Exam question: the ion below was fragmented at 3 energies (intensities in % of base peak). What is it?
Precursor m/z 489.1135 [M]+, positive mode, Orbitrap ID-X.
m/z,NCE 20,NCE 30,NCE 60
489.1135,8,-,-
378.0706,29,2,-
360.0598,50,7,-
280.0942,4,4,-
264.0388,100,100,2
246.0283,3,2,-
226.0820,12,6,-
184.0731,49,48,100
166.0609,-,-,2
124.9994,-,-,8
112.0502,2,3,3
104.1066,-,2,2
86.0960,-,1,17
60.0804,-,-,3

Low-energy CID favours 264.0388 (C5H16NO7P2+), whereas high-energy CID favours 184.0731 (C5H15NO4P+).
Fragment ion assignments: 378.0706 C10H22NO10P2+; 264.0388 C5H16NO7P2+; 226.0820 C9H12N3O4+; 184.0731 C5H15NO4P+; 86.0960 C5H12N+. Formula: C14H27N4O11P2+. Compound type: Pyrimidine nucleotides / Pyrimidine ribonucleotides. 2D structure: C[N+](C)(C)CCOP(=O)(O)OP(=O)(O)OCC1OC(n2ccc(N)nc2=O)C(O)C1O. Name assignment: CDP-choline. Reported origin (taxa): Homo sapiens, Caenorhabditis elegans.
